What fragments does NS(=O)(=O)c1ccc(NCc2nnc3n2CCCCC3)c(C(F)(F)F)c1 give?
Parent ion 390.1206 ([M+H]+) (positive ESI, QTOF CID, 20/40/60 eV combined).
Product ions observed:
[96.056 6%; 96.082 2%; 122.072 3%; 123.080 2%; 136.088 3%; 138.103 14%; 150.103 47%; 206.009 2%; 233.020 6%; 289.126 5%; 309.133 35%; 325.128 19%; 350.109 2%; 370.115 6%; 390.121 100%]
Collision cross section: 186.6
